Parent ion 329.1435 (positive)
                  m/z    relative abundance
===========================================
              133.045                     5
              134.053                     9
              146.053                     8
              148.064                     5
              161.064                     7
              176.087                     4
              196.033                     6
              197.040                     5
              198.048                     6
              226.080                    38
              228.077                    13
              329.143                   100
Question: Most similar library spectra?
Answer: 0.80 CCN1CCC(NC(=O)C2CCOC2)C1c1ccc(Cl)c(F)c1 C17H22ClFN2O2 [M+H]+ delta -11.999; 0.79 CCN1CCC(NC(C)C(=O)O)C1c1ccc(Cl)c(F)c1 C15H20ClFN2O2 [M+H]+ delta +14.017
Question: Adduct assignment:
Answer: [M+H]+
Question: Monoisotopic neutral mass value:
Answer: 328.1354
Question: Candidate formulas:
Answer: C16H22ClFN2O2 (+2.6 ppm), C15H27Cl2FO2 (-3.0 ppm), C12H20F4N4S (+5.3 ppm), C19H18F2N2O (-7.6 ppm), C21H22ClF (-9.7 ppm); 49 CHNOPSFCl formulas within 10 ppm
Question: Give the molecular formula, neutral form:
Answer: C16H22ClFN2O2
Question: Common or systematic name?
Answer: N-[2-(4-chloro-3-fluorophenyl)-1-ethylpyrrolidin-3-yl]-2-methoxypropanamide
Question: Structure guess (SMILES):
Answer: CCN1CCC(NC(=O)C(C)OC)C1c1ccc(Cl)c(F)c1
Question: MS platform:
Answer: Bruker timsTOF Pro 2
Question: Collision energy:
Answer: 20/40/60 eV combined
Question: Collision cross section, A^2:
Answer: 178.4
